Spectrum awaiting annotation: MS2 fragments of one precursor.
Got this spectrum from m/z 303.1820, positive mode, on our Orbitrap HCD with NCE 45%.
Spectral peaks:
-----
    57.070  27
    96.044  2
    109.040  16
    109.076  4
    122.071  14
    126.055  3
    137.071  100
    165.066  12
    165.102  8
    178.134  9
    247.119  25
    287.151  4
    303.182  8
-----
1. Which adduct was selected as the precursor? [M+H]+
2. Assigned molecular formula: C16H22N4O2
3. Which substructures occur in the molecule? amide; methoxy; pyridine; pyrazole
4. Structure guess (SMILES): COc1ccc(N(C)C(=O)c2cc(C(C)(C)C)nn2C)cn1
